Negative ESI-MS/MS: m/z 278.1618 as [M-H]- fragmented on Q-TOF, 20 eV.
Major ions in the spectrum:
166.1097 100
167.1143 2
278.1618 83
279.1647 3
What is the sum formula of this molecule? C13H21N5O2. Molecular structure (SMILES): O=C(CC1CCCO1)N1CCCCC1Cc1nn[nH]n1.
